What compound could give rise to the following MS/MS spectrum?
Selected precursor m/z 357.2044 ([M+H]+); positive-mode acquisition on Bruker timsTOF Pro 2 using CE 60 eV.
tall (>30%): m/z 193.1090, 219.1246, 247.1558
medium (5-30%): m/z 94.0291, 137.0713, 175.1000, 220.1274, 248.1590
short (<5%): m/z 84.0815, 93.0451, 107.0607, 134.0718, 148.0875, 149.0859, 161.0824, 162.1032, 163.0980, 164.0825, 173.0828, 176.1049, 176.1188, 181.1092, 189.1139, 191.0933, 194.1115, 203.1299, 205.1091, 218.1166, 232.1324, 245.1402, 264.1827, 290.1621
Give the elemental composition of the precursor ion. C18H25N6O2+. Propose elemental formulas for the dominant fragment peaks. 247.1558 C13H19N4O+; 219.1246 C11H15N4O+; 193.1090 C9H13N4O+. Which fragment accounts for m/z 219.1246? C11H15N4O+. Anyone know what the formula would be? C18H24N6O2. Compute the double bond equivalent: 10. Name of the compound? N-{1-[6-(morpholin-4-yl)pyrimidin-4-yl]piperidin-3-yl}-1H-pyrrole-2-carboxamide. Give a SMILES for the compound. O=C(NC1CCCN(c2cc(N3CCOCC3)ncn2)C1)c1ccc[nH]1.
